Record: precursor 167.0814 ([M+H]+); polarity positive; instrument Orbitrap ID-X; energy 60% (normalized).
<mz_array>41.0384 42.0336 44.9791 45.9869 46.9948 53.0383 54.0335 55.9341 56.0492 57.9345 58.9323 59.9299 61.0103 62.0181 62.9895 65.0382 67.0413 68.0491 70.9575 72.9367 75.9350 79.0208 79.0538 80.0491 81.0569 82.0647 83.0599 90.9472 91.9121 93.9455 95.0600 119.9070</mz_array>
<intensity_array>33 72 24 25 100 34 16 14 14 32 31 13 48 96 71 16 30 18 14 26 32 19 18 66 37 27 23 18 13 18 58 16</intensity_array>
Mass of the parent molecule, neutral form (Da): 166.0742. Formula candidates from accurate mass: C8H10N2O2 (-0.6 ppm). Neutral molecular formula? C8H10N2O2. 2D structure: Cn1ncc(C(=O)O)c1C1CC1. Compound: 5-cyclopropyl-1-methyl-1H-pyrazole-4-carboxylic acid.
